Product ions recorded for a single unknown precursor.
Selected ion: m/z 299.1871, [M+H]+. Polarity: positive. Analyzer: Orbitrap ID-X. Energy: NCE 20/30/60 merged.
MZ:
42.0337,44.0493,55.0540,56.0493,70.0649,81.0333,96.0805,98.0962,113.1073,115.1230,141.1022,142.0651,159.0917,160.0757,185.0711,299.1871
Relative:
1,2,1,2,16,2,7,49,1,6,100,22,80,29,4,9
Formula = C17H22N4O
Smiles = CN1CCCC1CNC(=O)NCc1cccc2cccnc12
